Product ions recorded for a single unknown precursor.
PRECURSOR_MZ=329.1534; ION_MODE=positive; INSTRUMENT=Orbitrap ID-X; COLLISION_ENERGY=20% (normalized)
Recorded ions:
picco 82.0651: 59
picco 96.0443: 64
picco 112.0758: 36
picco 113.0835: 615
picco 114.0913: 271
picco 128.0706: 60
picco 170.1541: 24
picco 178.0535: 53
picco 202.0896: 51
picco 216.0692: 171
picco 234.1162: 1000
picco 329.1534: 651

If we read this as [M+H]+, the neutral should be 329.1534 - 1.0073 = 328.1461 Da.
Of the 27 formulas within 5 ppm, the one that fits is C15H24N2O4S (+1.4 ppm, RDBE 5).
Peak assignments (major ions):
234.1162 C10H20NO3S+, loss of C5H5NO
216.0692 C9H14NO3S+, loss of C6H11NO
114.0913 C6H12NO+, loss of C9H13NO3S
113.0835 C6H11NO+, loss of C9H14NO3S
96.0443 C5H6NO+, loss of C10H19NO3S
Each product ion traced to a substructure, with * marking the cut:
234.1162 *CC1CC(OC)CN1S(=O)(=O)CC(C)C
114.0913 *CC1CC(OC)CN1*
113.0835 *CC1CC(OC)CN1*
96.0443 *Oc1cccnc1
The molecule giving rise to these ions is COC1CC(COc2cccnc2)N(S(=O)(=O)CC(C)C)C1 (C15H24N2O4S).
